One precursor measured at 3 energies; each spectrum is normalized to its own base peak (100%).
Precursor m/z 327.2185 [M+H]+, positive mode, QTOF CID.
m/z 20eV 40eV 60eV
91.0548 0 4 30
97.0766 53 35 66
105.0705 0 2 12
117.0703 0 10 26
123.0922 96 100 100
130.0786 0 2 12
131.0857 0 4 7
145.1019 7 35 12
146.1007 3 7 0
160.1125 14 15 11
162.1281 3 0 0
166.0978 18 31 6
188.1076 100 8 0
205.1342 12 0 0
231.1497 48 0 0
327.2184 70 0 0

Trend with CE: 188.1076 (C12H14NO+) dominant early, 123.0922 (C7H11N2+) dominant late.
fragments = 231.1497 C14H19N2O+, 205.1342 C12H17N2O+, 188.1076 C12H14NO+, 166.0978 C8H12N3O+, 160.1125 C11H14N+, 145.1019 C11H13+, 130.0786 C10H10+, 123.0922 C7H11N2+
formula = C19H26N4O
smiles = Cc1c(C(C)NC(=O)N2CCC(c3ccccc3)C2C)cnn1C
